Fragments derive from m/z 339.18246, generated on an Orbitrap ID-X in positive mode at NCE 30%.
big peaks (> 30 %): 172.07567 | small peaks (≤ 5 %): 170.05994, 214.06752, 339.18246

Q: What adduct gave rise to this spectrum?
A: [M+H]+
Q: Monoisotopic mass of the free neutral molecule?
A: 338.1743
Q: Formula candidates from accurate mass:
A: C13H28Cl2N6 (-0.2 ppm), C19H22N4O2 (+2.7 ppm), C19H30OS2 (+4.1 ppm), C11H26N6O4S (+4.6 ppm); 20 CHNOPSFCl formulas within 5 ppm
Q: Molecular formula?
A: C19H22N4O2
Q: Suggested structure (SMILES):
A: CCn1cc(C(=O)N2CCCC(c3nc(C)no3)C2)c2ccccc21
